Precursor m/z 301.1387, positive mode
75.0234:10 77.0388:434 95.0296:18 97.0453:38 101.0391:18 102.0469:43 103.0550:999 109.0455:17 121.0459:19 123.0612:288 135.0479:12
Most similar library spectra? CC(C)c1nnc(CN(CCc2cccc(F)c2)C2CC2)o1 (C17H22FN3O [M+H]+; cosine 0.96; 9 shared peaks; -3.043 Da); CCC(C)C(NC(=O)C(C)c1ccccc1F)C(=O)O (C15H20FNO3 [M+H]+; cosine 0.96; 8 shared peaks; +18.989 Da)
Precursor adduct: [M+H]+
Formula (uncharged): C14H21FN2O2S
Peak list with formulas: 123.0612 C8H8F+, 102.0469 C8H6+, 97.0453 C6H6F+, 77.0388 C6H5+
Count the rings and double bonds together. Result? 5
Can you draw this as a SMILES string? CS(=O)(=O)NC1CCN(CCc2ccccc2F)CC1
Which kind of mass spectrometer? Bruker timsTOF Pro 2
Collision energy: 60 eV
Collision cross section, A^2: 164.5
